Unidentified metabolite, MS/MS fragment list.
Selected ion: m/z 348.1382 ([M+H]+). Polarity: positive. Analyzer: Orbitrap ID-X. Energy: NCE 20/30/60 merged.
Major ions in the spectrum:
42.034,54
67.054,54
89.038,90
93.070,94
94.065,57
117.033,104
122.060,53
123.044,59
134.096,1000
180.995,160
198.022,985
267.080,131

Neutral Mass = 347.1304
Precursor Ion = C17H22N3O3S+
Fragments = 267.080 C12H15N2O3S+, 198.022 C8H8NO3S+, 180.995 C8H5O3S+, 134.096 C9H12N+, 117.033 C8H5O+, 94.065 C6H8N+, 93.070 C7H9+, 89.038 C7H5+
Formula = C17H21N3O3S
Rdbe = 9
Groups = amide; sulfonamide; benzene ring; pyrrolidine
Smiles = Cc1c(C(=O)N2CCCC2c2cccn2C)cccc1S(N)(=O)=O
